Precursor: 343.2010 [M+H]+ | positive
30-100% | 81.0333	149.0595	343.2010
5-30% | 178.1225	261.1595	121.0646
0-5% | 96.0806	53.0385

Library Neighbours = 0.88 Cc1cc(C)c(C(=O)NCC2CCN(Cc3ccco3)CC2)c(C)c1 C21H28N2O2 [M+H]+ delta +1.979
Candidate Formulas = C20H26N2O3 (-1.8 ppm), C15H26F4N2O2 (+2.0 ppm), C15H29F3N2OS (-4.5 ppm); 19 CHNOPSFCl formulas within 5 ppm
Formula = C20H26N2O3
Fragments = 178.1225 C11H16NO+, 149.0595 C9H9O2+, 81.0333 C5H5O+
Smiles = CCOc1ccccc1C(=O)NCC1CCN(Cc2ccco2)CC1
Instrument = Orbitrap ID-X
Collision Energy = NCE 30
